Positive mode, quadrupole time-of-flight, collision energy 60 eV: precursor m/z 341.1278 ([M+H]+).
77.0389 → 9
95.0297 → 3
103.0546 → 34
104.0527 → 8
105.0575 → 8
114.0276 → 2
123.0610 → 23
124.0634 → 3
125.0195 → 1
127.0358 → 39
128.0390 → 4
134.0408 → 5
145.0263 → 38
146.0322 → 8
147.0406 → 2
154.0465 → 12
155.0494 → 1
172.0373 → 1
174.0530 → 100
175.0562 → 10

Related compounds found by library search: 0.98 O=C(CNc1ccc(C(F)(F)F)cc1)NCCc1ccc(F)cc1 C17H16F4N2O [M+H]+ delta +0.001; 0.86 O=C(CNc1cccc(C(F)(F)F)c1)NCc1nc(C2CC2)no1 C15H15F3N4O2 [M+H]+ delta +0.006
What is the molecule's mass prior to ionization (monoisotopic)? 340.1199
Formula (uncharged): C17H16F4N2O
Diagnostic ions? 77.0389 = phenyl
Degrees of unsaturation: 9
Structure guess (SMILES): Fc1ccc(CCNC(=O)CNc2cccc(C(F)(F)F)c2)cc1
